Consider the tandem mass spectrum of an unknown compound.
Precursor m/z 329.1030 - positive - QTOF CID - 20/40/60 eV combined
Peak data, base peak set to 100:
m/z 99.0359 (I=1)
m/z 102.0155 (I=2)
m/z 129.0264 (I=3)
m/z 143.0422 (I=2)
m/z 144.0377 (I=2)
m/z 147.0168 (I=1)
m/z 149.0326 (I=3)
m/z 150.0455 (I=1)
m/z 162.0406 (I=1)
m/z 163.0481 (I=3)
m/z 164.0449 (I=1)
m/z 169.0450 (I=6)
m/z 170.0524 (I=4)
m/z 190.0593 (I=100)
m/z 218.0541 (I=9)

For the [M+H]+ case the neutral comes to 329.1030 - 1.0073 = 328.0957 Da.
72 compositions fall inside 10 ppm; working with C14H12F4N4O (+3.0 ppm; RDBE 9).
Interpretation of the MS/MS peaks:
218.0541 C8H7F3N3O+, loss of C6H6FN
170.0524 C7H6F2N3+, loss of C7H7F2NO
129.0264 C5H3F2N2+, loss of C9H10F2N2O
In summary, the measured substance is CN(CC(=O)Nc1cccc(F)c1)c1nccc(C(F)(F)F)n1, of composition C14H12F4N4O.
